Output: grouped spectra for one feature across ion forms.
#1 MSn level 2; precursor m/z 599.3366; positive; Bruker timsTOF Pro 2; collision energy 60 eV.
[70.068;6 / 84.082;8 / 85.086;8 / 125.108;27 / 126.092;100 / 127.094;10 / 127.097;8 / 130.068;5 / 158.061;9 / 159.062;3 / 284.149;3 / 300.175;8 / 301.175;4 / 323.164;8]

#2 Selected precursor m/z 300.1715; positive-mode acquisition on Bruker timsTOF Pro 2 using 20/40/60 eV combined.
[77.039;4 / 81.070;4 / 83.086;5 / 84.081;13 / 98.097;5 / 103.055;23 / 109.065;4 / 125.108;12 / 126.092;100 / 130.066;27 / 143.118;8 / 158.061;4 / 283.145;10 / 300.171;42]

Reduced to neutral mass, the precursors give 299.1647 from 599.3366 as [2M+H]+; 299.1642 from 300.1715 as [M+H]+.
1. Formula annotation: C17H21N3O2
2. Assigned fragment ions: from the [2M+H]+ precursor, 158.061 C10H8NO+, 126.092 C7H12NO+, 125.108 C7H13N2+, 84.082 C5H10N+
3. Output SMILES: c1cccc(CC(=O)NC2CCC(=O)NC2(C)C)c1CC#N
